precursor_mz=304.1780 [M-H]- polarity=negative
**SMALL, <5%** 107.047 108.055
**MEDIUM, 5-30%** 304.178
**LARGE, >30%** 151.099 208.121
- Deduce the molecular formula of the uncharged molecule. C15H23N5O2
- Structure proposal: CNC(=O)c1nc(C2CCN(C(=O)CC3CC3C)CC2)n[nH]1
- Instrument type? Bruker timsTOF Pro 2
- Energy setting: 40 eV
- Collision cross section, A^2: 185.0
